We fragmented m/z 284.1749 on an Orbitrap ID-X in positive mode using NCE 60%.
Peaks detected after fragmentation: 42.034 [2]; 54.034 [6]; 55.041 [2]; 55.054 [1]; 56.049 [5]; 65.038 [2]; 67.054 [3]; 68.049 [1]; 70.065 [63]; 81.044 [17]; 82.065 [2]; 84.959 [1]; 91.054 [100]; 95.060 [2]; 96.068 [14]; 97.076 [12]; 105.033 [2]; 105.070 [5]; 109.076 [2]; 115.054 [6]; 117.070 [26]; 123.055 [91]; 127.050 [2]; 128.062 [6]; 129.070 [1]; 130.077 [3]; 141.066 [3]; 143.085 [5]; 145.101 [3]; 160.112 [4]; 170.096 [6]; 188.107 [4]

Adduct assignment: [M+H]+
Fragmentation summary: 123.055 C6H7N2O+, 117.070 C9H9+, 91.054 C7H7+, 81.044 C4H5N2+, 70.065 C4H8N+
m/z 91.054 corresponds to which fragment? C7H7+
Single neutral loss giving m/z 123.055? C11H15N
What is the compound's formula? C17H21N3O
How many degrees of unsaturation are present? 9
Substructures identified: amide, benzene ring, pyrrolidine, pyrazole
Structure, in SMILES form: Cc1cc(C(=O)N2CCCC2Cc2ccccc2)n(C)n1
